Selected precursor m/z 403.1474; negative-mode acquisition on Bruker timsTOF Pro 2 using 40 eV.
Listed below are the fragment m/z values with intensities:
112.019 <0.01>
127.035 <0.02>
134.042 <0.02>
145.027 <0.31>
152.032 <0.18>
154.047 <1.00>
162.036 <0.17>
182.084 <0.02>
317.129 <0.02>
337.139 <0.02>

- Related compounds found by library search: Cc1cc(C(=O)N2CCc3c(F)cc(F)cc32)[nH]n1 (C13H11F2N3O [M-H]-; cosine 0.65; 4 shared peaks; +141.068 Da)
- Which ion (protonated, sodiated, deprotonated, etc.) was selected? [M+HCOO]-
- Calculate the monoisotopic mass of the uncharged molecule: 358.1504
- What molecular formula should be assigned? C17H21F3N2O3
- Functional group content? amide, lactam, methoxy, benzene ring, aryl fluoride
- Structure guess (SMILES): COC1CCCCN(CC(=O)NCCc2ccc(F)c(F)c2F)C1=O
- Can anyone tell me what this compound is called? 2-(3-methoxy-2-oxoazepan-1-yl)-N-[2-(2,3,4-trifluorophenyl)ethyl]acetamide
